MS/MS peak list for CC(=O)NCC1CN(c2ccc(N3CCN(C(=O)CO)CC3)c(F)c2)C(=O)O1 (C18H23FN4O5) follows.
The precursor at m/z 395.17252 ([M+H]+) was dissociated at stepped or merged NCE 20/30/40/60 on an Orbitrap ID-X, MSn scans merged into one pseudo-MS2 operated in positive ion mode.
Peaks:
[56.04934:100]
[128.07046:70]
[163.06660:25]
[252.11442:55]
[292.14581:39]
[295.15678:68]
[353.16167:78]
[395.17261:88]
